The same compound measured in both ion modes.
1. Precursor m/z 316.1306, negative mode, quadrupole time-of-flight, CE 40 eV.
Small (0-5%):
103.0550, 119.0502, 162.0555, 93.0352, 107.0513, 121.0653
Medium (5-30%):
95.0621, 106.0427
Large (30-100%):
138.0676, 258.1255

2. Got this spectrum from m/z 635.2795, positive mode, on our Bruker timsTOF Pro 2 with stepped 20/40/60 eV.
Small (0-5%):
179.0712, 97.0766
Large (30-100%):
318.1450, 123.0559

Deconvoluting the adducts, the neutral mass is 317.1379 from 316.1306 as [M-H]-; 317.1361 from 635.2795 as [2M+H]+.
Formula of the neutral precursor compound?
C16H19N3O4
Assigned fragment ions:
from the [2M+H]+ precursor, 318.1450 C16H20N3O4+; 179.0712 C10H11O3+; 123.0559 C6H7N2O+; 97.0766 C5H9N2+
Structure, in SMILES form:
Cc1c(C(=O)NCCc2ccc(OCC(=O)O)cc2)cnn1C
Name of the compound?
2-(4-{2-[(1,5-dimethyl-1H-pyrazol-4-yl)formamido]ethyl}phenoxy)acetic acid
